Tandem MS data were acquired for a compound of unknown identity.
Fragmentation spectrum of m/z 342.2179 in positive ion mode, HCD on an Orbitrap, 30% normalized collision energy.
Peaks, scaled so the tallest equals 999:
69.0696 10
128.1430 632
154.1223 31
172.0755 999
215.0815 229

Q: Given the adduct [M+H]+, what is the neutral mass? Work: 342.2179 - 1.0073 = 341.2106 Da.
We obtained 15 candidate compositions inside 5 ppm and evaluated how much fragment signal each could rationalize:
C11H29FN7O2P +0.5 ppm, 47%
C20H27N3O2 +0.9 ppm, 100%
C13H27N9S -1.1 ppm, 46%
C10H25F2N9O2 +2.0 ppm, 100%
C15H28ClN7 +3.4 ppm, 86%
Tied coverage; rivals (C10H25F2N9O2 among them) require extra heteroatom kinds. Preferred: C20H27N3O2, +0.9 ppm, RDBE 9.
Assign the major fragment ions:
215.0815 C12H11N2O2+, loss of C8H17N
172.0755 C11H10NO+, loss of C9H18N2O
154.1223 C9H16NO+, loss of C11H12N2O
128.1430 C8H18N+, loss of C12H10N2O2
Spectrum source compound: CC(C)C1CCCN(C(=O)NCc2cc3ccccc3n(C)c2=O)C1, C20H27N3O2.
